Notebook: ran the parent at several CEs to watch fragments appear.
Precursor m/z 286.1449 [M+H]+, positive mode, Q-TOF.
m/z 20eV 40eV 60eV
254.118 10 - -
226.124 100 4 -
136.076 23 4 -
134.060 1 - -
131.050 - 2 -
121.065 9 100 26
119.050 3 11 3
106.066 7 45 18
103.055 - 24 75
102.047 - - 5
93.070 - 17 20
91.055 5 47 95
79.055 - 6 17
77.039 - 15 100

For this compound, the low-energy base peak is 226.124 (C15H16NO+) and the high-energy base peak is 77.039 (C6H5+).
1. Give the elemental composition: C17H19NO3
2. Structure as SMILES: COC(C(=O)NCCc1ccccc1O)c1ccccc1
